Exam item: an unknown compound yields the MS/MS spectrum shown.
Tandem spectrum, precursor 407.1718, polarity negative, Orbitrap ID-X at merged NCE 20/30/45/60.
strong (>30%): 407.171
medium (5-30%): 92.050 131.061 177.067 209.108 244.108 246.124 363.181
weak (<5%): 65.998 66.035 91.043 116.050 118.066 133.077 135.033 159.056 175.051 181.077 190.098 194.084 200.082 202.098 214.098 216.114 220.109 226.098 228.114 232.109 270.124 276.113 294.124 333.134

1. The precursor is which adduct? [M-H]-
2. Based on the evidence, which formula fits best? C22H24N4O4
3. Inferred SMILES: Cc1cc(C(C)Nc2ccccc2C(=O)O)c2nc(N3CCOCC3)cc(=O)n2c1
